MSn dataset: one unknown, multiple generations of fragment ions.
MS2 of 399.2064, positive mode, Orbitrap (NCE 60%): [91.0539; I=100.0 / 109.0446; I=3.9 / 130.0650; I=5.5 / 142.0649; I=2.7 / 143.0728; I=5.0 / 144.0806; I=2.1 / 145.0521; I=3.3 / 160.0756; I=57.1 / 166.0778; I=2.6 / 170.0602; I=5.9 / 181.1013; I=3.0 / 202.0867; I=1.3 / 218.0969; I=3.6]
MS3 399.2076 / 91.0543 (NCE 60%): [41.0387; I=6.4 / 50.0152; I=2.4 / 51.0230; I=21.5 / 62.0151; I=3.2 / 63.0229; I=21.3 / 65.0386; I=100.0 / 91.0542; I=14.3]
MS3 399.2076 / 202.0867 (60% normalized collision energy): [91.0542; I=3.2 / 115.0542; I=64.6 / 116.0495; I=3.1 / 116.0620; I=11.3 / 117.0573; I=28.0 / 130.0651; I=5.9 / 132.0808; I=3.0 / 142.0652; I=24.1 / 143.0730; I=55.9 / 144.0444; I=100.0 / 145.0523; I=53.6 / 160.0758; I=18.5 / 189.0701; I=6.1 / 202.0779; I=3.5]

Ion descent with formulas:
C26H27N2O2+, minus C19H20N2O2 gives C7H7+
C26H27N2O2+, minus C14H15N gives C12H12NO2+
ADDUCT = [M+H]+
FORMULA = C26H26N2O2
SMILES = COC(=O)C(Cc1c[nH]c2ccccc12)N(Cc1ccccc1)Cc1ccccc1
NAME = TRPM8 antagonist 2
